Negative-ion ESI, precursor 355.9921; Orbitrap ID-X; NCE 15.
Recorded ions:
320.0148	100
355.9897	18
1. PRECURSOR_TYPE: [M+Cl]-
2. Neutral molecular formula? C15H12ClNO3S
3. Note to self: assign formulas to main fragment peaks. 320.0148 C15H11ClNO3S-
4. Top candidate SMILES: O=C(CSc1ccc(Cl)cc1)Nc1ccc2c(c1)OCO2
